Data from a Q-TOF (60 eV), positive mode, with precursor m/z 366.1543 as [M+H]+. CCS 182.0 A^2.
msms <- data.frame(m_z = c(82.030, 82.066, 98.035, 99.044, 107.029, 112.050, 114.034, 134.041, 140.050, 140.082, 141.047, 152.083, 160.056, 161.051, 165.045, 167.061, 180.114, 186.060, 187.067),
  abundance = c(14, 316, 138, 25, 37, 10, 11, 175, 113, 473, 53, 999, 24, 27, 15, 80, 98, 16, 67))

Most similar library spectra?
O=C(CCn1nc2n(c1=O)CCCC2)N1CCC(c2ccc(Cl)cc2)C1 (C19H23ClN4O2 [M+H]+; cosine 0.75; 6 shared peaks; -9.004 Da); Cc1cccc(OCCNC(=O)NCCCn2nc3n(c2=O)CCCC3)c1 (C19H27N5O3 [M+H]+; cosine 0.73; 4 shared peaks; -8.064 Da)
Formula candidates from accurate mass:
C17H18F3N5O (+1.9 ppm), C11H23N7O5S (-3.1 ppm), C13H26F3NO5S (-3.7 ppm); 71 CHNOPSFCl formulas within 10 ppm
What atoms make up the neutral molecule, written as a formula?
C17H18F3N5O
Annotated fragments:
152.083 C7H10N3O+, 140.082 C6H10N3O+, 98.035 C3H4N3O+
Deduced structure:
N#Cc1ccc(C(F)(F)F)c(NCCCn2nc3n(c2=O)CCCC3)c1
